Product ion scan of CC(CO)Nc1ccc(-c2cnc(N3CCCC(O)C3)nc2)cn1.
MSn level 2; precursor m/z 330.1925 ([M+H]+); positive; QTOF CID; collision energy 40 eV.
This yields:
tall [over 30%]: 272.1517 [C14H18N5O+] | medium [5 to 30%]: 312.1833 [C17H22N5O+],214.1099 [C11H12N5+],254.1408 [C14H16N5+],253.1336,330.1937 [C17H24N5O2+],226.1101 [C12H12N5+] | short [up to 5%]: 271.1449,186.0906,238.1108 [C13H12N5+],255.1248 [C14H15N4O+],252.1249 [C14H14N5+],284.1514 [C15H18N5O+],237.1139 [C14H13N4+],200.0936 [C10H10N5+],199.0960 [C11H11N4+]
